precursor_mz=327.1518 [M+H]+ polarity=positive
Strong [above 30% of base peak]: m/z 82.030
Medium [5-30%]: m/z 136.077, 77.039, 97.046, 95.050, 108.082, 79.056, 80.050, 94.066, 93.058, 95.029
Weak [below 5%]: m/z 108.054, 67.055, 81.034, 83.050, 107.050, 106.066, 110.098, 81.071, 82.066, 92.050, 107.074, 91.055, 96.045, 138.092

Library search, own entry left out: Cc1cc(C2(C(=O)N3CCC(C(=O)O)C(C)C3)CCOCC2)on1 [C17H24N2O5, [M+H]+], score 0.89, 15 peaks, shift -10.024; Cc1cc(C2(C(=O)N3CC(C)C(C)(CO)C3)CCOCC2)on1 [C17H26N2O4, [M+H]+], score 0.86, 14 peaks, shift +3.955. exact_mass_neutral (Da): 326.1442. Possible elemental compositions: C16H20F2N2O3 (+1.0 ppm), C18H24ClFO2 (-1.1 ppm), C16H20F6 (-7.3 ppm), C18H27ClOS (-7.9 ppm); 42 CHNOPSFCl formulas within 10 ppm. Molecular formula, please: C16H20F2N2O3. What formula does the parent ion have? C16H21F2N2O3+. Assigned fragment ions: 110.098 C7H12N+, 95.029 C6H4F+, 94.066 C6H8N+, 83.050 C5H7O+, 81.071 C6H9+, 77.039 C6H5+, 67.055 C5H7+. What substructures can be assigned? amide. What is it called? N-{6,6-difluorobicyclo[3.1.0]hexan-3-yl}-4-(3-methyl-1,2-oxazol-5-yl)oxane-4-carboxamide. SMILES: Cc1cc(C2(C(=O)NC3CC4C(C3)C4(F)F)CCOCC2)on1. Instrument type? Bruker timsTOF Pro 2. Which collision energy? 60 eV. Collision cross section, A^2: 173.8.
